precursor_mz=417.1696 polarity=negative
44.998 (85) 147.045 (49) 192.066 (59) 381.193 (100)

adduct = [M+Cl]-
formula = C21H26N4O3
fragments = 381.193 C21H25N4O3-, 192.066 C10H10NO3-
smiles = COc1cccc(C(=O)NCC(=O)NCC2CCN(c3ccncc3)CC2)c1
instrument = Orbitrap ID-X
collision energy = NCE 30%
